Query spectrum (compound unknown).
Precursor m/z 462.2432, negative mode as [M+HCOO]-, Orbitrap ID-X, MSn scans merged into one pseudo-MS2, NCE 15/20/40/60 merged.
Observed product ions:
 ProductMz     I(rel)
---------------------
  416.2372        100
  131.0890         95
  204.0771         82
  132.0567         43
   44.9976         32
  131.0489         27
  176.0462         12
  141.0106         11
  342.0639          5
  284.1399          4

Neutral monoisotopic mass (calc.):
417.2448
Calculated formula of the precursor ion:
C23H36N3O5Si-
Determine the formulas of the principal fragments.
416.2372 C22H34N3O3Si-; 284.1399 C16H18N3O2-; 204.0771 C10H10N3O2-; 176.0462 C8H6N3O2-; 132.0567 C7H6N3-; 131.0489 C7H5N3-; 44.9976 CHO2-
What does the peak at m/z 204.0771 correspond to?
C10H10N3O2-
Neutral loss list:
CH2O2 (formic acid from the adduct) to 416.2372
Give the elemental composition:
C22H35N3O3Si
Compute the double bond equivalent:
8
Anyone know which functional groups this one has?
ester; benzene ring; imidazole
Give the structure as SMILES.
CCOC(=O)c1ccc2c(c1)nc(N)n2C1CCC(O[Si](C)(C)C(C)(C)C)CC1
